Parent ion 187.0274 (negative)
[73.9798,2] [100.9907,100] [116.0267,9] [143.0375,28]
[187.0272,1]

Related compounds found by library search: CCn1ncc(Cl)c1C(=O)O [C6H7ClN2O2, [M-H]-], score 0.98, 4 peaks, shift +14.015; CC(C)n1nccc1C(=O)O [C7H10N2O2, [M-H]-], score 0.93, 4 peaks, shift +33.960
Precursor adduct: [M-H]-
Which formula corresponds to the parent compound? C7H9ClN2O2
Proposed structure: CC(C)n1ncc(Cl)c1C(=O)O
Instrument: Orbitrap ID-X
Collision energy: NCE 20
